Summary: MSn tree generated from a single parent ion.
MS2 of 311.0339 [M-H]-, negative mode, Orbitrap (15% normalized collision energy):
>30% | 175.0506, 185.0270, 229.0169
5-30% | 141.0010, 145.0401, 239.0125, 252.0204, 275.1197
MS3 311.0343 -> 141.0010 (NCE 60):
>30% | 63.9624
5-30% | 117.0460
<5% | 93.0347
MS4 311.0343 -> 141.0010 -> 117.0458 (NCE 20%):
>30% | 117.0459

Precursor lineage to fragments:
C12H11N2O6S- -(C6H6N2O4)-> C6H5O2S-
Give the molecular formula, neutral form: C12H12N2O6S
Enter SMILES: CCOc1ccc(S(=O)(=O)Nc2cnoc2)cc1C(=O)O
Molecule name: 2-ethoxy-5-[(1,2-oxazol-4-yl)sulfamoyl]benzoic acid
